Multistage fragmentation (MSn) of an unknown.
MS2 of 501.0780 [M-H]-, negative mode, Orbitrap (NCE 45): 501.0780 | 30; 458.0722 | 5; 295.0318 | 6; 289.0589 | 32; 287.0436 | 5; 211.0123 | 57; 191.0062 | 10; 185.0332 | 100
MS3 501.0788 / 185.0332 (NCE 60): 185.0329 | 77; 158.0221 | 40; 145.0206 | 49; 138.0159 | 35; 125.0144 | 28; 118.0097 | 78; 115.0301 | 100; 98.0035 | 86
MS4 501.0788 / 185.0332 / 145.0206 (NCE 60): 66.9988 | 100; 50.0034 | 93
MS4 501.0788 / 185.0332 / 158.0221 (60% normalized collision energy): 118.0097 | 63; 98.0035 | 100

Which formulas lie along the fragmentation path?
C24H11F6N4O2-, minus C16H7F3N2O2 gives C8H4F3N2-, minus F2H2 gives C8H2FN2-
C24H11F6N4O2-, minus C16H7F3N2O2 gives C8H4F3N2-, minus CHN gives C7H3F3N-
{"formula": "C24H12F6N4O2", "smiles": "N#Cc1ccc(NC(=O)c2cccc(C(=O)Nc3ccc(C#N)c(C(F)(F)F)c3)c2)cc1C(F)(F)F", "name": "DJ-V-159"}
